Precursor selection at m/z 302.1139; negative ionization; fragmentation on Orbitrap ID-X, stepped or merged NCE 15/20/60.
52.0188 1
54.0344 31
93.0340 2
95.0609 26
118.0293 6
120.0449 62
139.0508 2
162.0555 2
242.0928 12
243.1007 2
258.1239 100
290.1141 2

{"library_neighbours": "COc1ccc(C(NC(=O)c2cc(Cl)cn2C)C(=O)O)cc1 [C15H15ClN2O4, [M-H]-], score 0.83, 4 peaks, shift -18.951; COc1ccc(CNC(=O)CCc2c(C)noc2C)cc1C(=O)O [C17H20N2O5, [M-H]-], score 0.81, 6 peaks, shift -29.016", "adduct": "[M-H]-", "formula": "C15H17N3O4", "smiles": "COc1ccc(C(NC(=O)c2cc(C)nn2C)C(=O)O)cc1"}
